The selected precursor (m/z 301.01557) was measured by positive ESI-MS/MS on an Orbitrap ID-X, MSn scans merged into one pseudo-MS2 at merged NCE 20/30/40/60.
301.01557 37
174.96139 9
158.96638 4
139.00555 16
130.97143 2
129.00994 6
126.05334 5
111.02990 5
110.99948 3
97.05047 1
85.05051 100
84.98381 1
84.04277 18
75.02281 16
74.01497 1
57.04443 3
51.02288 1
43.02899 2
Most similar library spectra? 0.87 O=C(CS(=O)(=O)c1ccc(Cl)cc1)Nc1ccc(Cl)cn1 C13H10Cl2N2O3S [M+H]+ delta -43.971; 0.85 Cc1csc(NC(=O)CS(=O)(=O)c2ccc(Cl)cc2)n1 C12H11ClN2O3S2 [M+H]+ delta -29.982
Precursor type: [M+H]+
How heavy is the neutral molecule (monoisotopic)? 300.0084
Identify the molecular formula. C10H9ClN4O3S
Fragment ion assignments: 174.96139 C6H4ClO2S+; 111.02990 C3H3N4O+; 85.05051 C2H5N4+; 84.04277 C2H4N4+; 75.02281 C6H3+
Neutral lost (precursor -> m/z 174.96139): C4H6N4O
Which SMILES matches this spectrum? O=C(CS(=O)(=O)c1ccc(Cl)cc1)Nc1ncn[nH]1
Name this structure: 2-[(4-chlorophenyl)sulfonyl]-N-(1H-1,2,4-triazol-3-yl)acetamide
